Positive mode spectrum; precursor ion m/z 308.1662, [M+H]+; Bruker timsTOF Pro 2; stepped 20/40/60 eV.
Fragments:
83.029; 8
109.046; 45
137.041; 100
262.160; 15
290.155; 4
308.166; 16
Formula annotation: C17H22FNO3. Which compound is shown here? 2-[1-(4-fluoro-3-methylbenzoyl)piperidin-3-yl]-2-methylpropanoic acid. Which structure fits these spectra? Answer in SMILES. c1c(C(=O)N2CCCC(C(C)(C)C(=O)O)C2)ccc(F)c1C.
